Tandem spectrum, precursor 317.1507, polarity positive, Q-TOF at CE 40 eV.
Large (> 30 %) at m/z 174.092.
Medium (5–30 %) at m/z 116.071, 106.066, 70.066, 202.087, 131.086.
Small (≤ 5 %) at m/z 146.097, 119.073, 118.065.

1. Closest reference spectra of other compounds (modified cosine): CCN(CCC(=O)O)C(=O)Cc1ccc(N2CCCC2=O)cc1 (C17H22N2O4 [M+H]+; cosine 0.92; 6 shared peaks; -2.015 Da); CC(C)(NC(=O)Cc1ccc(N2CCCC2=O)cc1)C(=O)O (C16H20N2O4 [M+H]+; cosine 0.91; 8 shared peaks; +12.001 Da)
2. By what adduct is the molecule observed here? [M+H]+
3. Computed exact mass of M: 316.1423
4. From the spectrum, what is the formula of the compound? C17H20N2O4
5. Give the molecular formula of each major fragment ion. 174.092 C11H12NO+, 116.071 C5H10NO2+, 106.066 C7H8N+
6. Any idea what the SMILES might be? O=C(O)C1CCCN1C(=O)Cc1ccc(N2CCCC2=O)cc1
7. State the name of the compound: 1-{2-[4-(2-oxopyrrolidin-1-yl)phenyl]acetyl}pyrrolidine-2-carboxylic acid
